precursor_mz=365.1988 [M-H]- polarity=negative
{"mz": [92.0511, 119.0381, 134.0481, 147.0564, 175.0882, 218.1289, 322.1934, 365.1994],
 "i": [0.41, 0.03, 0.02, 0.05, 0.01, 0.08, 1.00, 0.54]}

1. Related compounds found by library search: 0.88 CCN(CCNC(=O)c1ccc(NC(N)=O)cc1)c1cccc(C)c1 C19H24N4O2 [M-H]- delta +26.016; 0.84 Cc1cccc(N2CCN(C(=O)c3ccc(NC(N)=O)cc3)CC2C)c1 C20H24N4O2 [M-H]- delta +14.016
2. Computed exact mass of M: 366.2056
3. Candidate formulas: C21H26N4O2 (+1.4 ppm), C13H27FN6O5 (+9.2 ppm), C26H26N2 (-9.6 ppm); 42 CHNOPSFCl formulas within 10 ppm
4. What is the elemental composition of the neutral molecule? C21H26N4O2
5. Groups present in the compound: amide; tertiary amine; urea; benzene ring; pyrrolidine
6. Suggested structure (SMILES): NC(=O)Nc1ccc(C(=O)NCC2CCN(CCc3ccccc3)C2)cc1
7. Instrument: Bruker timsTOF Pro 2
8. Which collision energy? 20/40/60 eV combined
9. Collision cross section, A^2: 196.7
